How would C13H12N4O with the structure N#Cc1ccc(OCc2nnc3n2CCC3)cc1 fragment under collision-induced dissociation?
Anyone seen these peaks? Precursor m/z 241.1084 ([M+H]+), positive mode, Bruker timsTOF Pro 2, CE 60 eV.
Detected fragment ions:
123.080 100
95.048 49 C6H7O+
66.034 16
122.072 13 C6H8N3+
94.066 12
68.050 9
108.056 6 C5H6N3+
81.045 4
80.050 3
94.040 3 C4H4N3+
82.053 2
CCS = 162.7
